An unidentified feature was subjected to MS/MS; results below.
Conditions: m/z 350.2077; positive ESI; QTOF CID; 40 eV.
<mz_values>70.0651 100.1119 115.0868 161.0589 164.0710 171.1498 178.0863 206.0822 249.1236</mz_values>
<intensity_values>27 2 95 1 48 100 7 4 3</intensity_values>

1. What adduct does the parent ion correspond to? [M+H]+
2. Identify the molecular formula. C18H27N3O4
3. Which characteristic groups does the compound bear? amide; tertiary amine; benzene ring
4. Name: 2-{[(tert-butylcarbamoyl)methyl](methyl)amino}-N-(2,3-dihydro-1,4-benzodioxin-6-yl)propanamide
5. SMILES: CC(C(=O)Nc1ccc2c(c1)OCCO2)N(C)CC(=O)NC(C)(C)C
